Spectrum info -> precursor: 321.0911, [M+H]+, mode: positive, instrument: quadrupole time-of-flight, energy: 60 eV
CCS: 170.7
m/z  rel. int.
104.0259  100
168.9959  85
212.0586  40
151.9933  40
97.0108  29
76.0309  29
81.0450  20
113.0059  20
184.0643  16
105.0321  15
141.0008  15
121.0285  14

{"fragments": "212.0586 C12H8N2O2+, 168.9959 C7H5O3S+, 151.9933 C7H4O2S+, 104.0259 C7H4O+, 97.0108 C5H5S+", "formula": "C15H16N2O4S", "smiles": "c1(NC(=O)c2ccccc2S(=O)(=O)CC)cccnc1OC"}
